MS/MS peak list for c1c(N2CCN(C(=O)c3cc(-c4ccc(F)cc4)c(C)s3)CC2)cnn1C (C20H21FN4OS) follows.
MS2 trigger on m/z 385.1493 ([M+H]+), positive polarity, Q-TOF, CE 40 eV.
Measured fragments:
# tall
219.029 [C12H8FOS+]
# medium
147.061
CCS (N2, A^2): 201.1
